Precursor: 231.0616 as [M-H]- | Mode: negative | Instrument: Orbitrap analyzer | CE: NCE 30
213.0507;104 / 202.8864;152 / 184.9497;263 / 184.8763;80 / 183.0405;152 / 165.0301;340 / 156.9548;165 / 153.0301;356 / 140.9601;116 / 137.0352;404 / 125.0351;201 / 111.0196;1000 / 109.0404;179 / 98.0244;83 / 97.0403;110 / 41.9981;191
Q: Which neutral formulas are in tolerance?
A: C11H17ClOS (+0.1 ppm), C17H9F (+0.2 ppm), C9H10F6 (+0.9 ppm), C8H12N2O6 (-2.8 ppm), C14H10F2O (-4.7 ppm); 10 CHNOPSFCl formulas within 5 ppm
Q: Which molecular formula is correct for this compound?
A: C8H12N2O6
Q: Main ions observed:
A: 183.0405 C7H7N2O4-, 165.0301 C7H5N2O3-, 153.0301 C6H5N2O3-, 137.0352 C6H5N2O2-, 125.0351 C5H5N2O2-, 111.0196 C4H3N2O2-, 109.0404 C5H5N2O-, 41.9981 CNO-
Q: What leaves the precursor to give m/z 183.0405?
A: CH4O2
Q: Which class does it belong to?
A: Organic acids and derivatives > Carboxylic acids and derivatives > Amino acids, peptides, and analogues
Q: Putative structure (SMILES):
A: C1(=O)C(=O)NC2C(O)C(O)C(O)C(CO)N12
Q: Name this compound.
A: kifunensine
Q: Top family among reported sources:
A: Streptomycetaceae
